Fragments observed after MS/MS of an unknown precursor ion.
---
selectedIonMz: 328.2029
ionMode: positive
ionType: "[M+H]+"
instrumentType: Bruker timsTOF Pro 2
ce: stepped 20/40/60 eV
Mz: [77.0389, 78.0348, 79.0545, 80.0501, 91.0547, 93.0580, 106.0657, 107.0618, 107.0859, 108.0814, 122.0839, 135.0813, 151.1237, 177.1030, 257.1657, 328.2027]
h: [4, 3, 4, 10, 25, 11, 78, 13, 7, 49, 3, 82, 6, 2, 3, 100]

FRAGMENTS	135.0813 C9H11O+, 108.0814 C7H10N+, 107.0618 C6H7N2+, 106.0657 C7H8N+, 91.0547 C7H7+
FORMULA	C19H25N3O2
SMILES	CCOc1ccccc1CNC(=O)N(CC)C(C)c1cccnc1
